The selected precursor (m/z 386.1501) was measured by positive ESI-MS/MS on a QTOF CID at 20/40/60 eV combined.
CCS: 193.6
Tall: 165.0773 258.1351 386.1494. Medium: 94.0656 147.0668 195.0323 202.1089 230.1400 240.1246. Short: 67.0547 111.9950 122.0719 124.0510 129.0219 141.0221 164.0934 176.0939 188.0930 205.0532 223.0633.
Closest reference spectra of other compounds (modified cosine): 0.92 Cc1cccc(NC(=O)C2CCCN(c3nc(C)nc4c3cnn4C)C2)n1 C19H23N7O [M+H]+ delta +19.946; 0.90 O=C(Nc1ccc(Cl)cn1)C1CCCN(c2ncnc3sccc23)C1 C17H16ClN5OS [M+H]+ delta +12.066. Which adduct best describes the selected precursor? [M+H]+. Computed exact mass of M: 385.1418. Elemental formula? C18H20ClN7O. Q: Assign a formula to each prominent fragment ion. 258.1351 C13H16N5O+; 240.1246 C13H14N5+; 230.1400 C12H16N5+; 202.1089 C10H12N5+; 195.0323 C9H8ClN2O+; 147.0668 C7H7N4+; 129.0219 C5H6ClN2+; 94.0656 C6H8N+. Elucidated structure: Cc1nc(N2CCCC(C(=O)Nc3ccc(Cl)cn3)C2)c2cnn(C)c2n1. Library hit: N-(5-chloropyridin-2-yl)-1-{1,6-dimethyl-1H-pyrazolo[3,4-d]pyrimidin-4-yl}piperidine-3-carboxamide.
